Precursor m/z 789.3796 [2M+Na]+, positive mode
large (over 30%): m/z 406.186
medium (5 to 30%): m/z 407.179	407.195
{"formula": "C20H25N5O3", "instrument": "Bruker timsTOF Pro 2", "collision_energy": "60 eV", "ccs": "265.1"}
